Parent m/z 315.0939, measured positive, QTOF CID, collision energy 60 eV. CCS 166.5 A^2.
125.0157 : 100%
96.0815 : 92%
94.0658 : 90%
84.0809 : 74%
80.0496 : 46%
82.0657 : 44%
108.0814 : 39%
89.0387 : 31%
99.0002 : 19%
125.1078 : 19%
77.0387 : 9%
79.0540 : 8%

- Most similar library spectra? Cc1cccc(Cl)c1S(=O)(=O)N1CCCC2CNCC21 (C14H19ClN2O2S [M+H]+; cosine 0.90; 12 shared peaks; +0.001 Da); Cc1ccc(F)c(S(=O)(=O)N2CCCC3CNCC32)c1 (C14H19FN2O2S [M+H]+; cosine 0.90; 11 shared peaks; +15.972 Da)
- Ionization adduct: [M+H]+
- Possible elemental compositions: C10H20FN2O4PS (+0.3 ppm), C14H19ClN2O2S (+3.3 ppm), C7H16ClFN8OS (+8.2 ppm), C11H15ClN6O3 (-8.9 ppm); 67 CHNOPSFCl formulas within 10 ppm
- Give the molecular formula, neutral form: C14H19ClN2O2S
- Formula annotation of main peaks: 125.0157 C7H6Cl+; 108.0814 C7H10N+; 96.0815 C6H10N+; 94.0658 C6H8N+; 89.0387 C7H5+; 84.0809 C5H10N+; 82.0657 C5H8N+; 80.0496 C5H6N+
- 2D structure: Cc1cccc(S(=O)(=O)N2CCCC3CNCC32)c1Cl
- Give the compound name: (4aS,7aS)-1-(2-chloro-3-methylbenzenesulfonyl)-octahydro-1H-pyrrolo[3,4-b]pyridine
